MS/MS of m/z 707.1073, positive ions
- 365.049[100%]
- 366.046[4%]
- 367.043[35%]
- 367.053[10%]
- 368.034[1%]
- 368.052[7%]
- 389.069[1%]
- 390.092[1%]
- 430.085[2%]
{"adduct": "[2M+Na]+", "formula": "C18H15ClN2OS", "fragments": "365.049 C18H15ClN2NaOS+", "instrument": "Bruker timsTOF Pro 2", "collision_energy": "40 eV", "ccs": "250.1"}
